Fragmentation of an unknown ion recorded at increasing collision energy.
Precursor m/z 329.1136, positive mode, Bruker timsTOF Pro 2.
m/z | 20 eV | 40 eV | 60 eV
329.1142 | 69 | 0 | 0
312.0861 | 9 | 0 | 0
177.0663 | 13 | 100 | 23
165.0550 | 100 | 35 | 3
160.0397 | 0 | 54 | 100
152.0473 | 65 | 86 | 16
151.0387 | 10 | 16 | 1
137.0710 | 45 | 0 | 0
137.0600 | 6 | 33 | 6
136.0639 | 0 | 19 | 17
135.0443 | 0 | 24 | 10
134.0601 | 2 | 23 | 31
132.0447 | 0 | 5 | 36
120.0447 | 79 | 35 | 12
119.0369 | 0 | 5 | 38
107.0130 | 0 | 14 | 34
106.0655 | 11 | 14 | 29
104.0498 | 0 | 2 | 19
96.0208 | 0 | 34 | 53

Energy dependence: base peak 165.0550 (C9H9O3+) at low CE -> 160.0397 (C9H6NO2+) at high CE.
Adduct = [M+H]+
Fragments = 177.0663 C9H9N2O2+; 165.0550 C9H9O3+; 160.0397 C9H6NO2+; 151.0387 C8H7O3+; 137.0710 C7H9N2O+; 137.0600 C8H9O2+; 136.0639 C7H8N2O+; 135.0443 C8H7O2+
Formula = C17H16N2O5
Smiles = C(Oc1ccc2c(c1)OCCO2)C(=O)Nc1ccc(C(N)=O)cc1
